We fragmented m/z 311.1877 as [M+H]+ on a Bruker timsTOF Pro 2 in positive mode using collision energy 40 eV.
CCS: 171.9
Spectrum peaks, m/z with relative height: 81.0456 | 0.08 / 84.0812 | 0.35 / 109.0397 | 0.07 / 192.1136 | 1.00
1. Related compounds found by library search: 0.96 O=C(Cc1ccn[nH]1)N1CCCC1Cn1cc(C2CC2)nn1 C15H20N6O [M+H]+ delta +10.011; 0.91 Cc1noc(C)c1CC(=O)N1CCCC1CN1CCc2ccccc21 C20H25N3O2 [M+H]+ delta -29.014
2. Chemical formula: C18H22N4O
3. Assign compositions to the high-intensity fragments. 192.1136 C10H14N3O+; 109.0397 C5H5N2O+; 84.0812 C5H10N+; 81.0456 C4H5N2+
4. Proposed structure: O=C(Cc1ccn[nH]1)N1CCCC1CN1CCc2ccccc21
